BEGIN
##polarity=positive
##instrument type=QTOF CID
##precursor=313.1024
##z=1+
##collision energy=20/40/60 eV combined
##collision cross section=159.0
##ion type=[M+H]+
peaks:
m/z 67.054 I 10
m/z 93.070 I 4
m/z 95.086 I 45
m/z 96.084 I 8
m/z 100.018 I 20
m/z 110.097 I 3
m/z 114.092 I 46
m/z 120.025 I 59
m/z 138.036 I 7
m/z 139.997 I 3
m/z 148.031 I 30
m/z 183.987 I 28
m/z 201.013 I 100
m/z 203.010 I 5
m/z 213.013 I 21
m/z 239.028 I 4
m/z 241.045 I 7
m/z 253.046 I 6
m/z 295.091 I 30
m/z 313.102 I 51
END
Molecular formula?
C14H17FN2O3S
Structure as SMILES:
CC1CCC(CO)CN1S(=O)(=O)c1cccc(F)c1C#N
